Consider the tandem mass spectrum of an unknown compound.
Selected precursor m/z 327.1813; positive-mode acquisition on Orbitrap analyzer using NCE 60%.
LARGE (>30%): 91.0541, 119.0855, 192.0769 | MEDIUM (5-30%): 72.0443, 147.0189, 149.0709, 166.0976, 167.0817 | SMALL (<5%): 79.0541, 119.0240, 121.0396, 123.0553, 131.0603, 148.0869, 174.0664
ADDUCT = [M+H]+
FORMULA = C18H22N4O2
SMILES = CN(C)C(=O)c1ccnc(NC(=O)NC(C)(C)c2ccccc2)c1
